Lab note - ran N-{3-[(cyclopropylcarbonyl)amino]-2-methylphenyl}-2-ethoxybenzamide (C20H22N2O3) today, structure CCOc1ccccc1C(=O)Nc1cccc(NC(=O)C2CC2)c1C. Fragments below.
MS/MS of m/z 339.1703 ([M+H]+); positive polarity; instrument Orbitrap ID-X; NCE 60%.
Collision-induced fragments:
major (above 30% of base peak): 121.0643 [C8H9O+]; 121.0280 [C7H5O2+]
moderate (5-30%): 149.0592 [C9H9O2+]; 131.0486 [C9H7O+]; 103.0538 [C8H7+]; 93.0694 [C7H9+]; 91.0538 [C7H7+]; 55.0175 [C3H3O+]
